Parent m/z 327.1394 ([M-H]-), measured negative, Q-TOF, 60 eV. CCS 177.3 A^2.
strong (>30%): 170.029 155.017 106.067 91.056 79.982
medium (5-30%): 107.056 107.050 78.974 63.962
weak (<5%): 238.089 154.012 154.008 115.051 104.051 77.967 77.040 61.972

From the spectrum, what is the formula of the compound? C15H24N2O4S
Name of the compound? N-(2-hydroxyethyl)-4-methyl-2-(4-methylbenzenesulfonamido)pentanamide
Structural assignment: Cc1ccc(S(=O)(=O)NC(CC(C)C)C(=O)NCCO)cc1
